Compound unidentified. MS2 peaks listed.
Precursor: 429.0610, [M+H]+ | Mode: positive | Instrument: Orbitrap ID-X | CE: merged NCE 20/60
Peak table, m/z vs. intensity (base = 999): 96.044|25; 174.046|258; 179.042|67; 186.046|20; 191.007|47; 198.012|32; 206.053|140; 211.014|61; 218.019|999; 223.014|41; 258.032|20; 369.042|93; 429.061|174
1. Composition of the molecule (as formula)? C18H10F6N4S
2. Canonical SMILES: FC(F)(F)c1ccc(Nc2nc(-c3c(C(F)(F)F)nc4ccccn34)cs2)cc1
3. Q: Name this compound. Antitumor Compound 1
